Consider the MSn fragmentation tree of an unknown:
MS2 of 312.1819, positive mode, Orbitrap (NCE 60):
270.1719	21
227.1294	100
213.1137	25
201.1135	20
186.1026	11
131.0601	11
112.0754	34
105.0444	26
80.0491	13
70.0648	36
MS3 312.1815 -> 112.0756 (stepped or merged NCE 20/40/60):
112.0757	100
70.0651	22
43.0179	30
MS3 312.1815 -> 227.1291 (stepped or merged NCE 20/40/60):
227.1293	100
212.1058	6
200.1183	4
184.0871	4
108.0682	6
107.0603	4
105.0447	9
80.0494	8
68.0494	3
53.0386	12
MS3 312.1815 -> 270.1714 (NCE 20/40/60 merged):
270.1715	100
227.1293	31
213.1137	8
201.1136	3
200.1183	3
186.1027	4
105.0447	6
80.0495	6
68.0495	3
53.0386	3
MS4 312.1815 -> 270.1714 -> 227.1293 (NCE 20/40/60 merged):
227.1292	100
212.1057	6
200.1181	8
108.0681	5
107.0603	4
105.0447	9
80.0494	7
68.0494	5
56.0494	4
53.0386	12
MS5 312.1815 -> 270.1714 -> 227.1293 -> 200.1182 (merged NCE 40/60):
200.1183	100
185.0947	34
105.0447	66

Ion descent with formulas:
C17H22N5O+ -(C11H12N4)-> C6H10NO+
C17H22N5O+ -(C4H7NO)-> C13H15N4+
C17H22N5O+ -(C2H2O)-> C15H20N5+ -(C2H5N)-> C13H15N4+ -(CHN)-> C12H14N3+
Adduct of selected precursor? [M+H]+
Neutral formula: C17H21N5O
What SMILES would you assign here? c1(-c2nc(CC)cc(N3CCN(C(C)=O)CC3)n2)ccncc1
